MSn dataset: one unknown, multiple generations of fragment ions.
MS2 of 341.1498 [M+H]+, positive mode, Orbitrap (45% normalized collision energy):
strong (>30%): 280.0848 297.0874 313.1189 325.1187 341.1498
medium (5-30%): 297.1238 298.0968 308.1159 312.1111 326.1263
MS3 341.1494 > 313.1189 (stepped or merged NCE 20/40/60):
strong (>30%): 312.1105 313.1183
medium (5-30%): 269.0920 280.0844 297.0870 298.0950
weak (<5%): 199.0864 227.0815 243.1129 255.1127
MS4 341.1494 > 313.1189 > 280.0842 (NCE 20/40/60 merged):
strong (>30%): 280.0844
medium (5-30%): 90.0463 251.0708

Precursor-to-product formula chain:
C19H21N2O4+ -(C2H4)-> C17H17N2O4+ -(CH5O)-> C16H12N2O3+
{"formula": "C19H20N2O4", "smiles": "CCOc1ccc(-c2[nH]ncc2-c2ccc(OC)c(OC)c2)c(O)c1"}
